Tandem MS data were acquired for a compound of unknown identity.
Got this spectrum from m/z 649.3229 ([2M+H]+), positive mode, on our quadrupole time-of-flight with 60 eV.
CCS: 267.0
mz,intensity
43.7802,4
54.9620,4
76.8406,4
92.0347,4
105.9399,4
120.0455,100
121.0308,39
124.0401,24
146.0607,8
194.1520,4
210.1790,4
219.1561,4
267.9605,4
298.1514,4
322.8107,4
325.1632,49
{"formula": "C18H20N4O2", "smiles": "c1(C(=O)NCC2CC(=O)N(C)C2c2cccnc2)cccnc1C"}
